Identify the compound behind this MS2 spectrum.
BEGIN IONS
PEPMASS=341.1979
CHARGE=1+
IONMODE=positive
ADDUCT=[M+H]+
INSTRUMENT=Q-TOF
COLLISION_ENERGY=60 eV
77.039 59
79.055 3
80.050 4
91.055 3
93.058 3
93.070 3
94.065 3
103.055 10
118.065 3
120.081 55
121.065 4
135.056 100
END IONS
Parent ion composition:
C19H25N4O2+
Which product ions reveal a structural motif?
91.055 = benzyl/tropylium, 77.039 = phenyl
Top-ranked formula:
C19H24N4O2
Rings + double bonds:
10
Q: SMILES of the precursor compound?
O=C(Nc1ccc(CCN2CCOCC2)cc1)c1cc(C2CC2)[nH]n1
